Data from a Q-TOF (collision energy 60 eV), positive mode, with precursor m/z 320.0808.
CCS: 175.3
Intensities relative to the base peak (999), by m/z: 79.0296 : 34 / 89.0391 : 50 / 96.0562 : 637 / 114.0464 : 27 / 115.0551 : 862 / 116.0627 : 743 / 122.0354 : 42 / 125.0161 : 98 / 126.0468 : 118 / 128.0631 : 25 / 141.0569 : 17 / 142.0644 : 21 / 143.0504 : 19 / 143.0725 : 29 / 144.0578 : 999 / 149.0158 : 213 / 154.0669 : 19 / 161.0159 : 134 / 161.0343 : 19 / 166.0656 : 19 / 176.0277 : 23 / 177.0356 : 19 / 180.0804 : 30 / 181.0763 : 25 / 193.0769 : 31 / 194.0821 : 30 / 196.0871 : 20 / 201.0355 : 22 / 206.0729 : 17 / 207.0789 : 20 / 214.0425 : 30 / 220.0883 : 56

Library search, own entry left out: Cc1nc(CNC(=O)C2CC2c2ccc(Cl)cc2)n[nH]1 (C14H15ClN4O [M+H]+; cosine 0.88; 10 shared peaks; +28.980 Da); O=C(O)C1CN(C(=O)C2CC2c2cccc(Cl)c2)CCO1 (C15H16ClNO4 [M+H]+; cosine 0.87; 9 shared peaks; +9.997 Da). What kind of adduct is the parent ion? [M+H]+. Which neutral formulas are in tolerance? C11H15F2N5S2 (-0.5 ppm), C15H14ClN3O3 (+3.6 ppm), C11H12F3N5OS (+6.4 ppm), C11H15F5NO2P (-7.9 ppm); 68 CHNOPSFCl formulas within 10 ppm. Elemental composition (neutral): C15H14ClN3O3. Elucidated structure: O=C(O)Cn1ccc(NC(=O)C2CC2c2ccccc2Cl)n1.
